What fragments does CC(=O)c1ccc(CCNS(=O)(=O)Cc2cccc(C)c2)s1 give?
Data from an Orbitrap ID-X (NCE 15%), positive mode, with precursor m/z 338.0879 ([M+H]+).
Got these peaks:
m/z 105.0695, 999; 215.0889, 135; 274.1265, 114; 232.1157, 64; 257.0995, 56; 216.0149, 48; 134.0961, 46; 177.0369, 24.
